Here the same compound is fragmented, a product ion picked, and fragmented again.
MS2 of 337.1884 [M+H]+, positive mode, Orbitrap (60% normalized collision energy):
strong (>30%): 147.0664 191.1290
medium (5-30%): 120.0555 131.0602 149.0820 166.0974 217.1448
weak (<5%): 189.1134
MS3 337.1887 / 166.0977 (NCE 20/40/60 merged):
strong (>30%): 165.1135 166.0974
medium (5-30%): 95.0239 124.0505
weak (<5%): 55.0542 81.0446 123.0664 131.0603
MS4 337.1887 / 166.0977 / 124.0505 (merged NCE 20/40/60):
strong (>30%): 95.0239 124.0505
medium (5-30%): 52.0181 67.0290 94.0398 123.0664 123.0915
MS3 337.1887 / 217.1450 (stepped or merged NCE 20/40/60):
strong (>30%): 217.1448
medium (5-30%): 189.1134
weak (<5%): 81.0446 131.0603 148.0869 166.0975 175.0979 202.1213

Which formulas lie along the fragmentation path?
C17H21N8+, minus C5H4N4 gives C12H17N4+
{"formula": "C17H20N8", "smiles": "c1cnc(N2CCN(c3nccc(N4CCCC4)n3)CC2)c(C#N)n1"}
